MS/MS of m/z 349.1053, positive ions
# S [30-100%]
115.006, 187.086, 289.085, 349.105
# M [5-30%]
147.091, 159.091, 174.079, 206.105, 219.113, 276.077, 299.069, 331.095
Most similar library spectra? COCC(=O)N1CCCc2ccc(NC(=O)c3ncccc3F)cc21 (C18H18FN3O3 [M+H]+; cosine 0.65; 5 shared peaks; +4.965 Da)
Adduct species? [M+H]+
Formula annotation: C16H17ClN4O3
Assign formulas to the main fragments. 289.085 C14H14ClN4O+; 187.086 C11H11N2O+; 115.006 C4H4ClN2+
Proposed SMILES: c1(NC(=O)Cn2cc(Cl)cn2)ccc2c(c1)CCN2C(=O)COC
Instrument: Orbitrap ID-X
Which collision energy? 20% (normalized)
